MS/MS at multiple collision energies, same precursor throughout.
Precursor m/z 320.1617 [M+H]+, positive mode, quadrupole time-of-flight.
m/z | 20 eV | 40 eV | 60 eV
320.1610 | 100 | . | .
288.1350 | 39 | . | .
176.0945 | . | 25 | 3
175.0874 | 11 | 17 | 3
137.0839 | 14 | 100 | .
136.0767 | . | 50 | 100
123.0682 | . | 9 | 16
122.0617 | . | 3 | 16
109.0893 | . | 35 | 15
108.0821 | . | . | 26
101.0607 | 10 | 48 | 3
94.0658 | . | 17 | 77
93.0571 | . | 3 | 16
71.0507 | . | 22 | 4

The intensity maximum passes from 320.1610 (C16H22N3O4+) at low energy to 136.0767 (C8H10NO+) at high energy.
1. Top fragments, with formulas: 288.1350 C15H18N3O3+; 176.0945 C10H12N2O+; 175.0874 C10H11N2O+; 137.0839 C8H11NO+; 136.0767 C8H10NO+; 123.0682 C7H9NO+; 122.0617 C7H8NO+; 109.0893 C7H11N+
2. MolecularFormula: C16H21N3O4
3. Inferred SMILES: COC1(c2nnc(COc3cccc(N(C)C)c3)o2)CCOC1
